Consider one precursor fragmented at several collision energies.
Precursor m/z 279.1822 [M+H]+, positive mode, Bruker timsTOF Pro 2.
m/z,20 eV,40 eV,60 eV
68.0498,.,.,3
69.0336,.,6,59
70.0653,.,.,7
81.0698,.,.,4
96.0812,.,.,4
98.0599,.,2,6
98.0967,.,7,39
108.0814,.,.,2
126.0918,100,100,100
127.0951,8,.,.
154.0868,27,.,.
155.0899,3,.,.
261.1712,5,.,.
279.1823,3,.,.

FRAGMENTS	154.0868 C8H12NO2+; 126.0918 C7H12NO+; 98.0967 C6H12N+; 69.0336 C4H5O+
FORMULA	C14H22N4O2
SMILES	C(C)C(C(=O)Nc1n[nH]c(CC)c1C)N1CCCC1=O
NAME	N-(5-ethyl-4-methyl-1H-pyrazol-3-yl)-2-(2-oxopyrrolidin-1-yl)butanamide
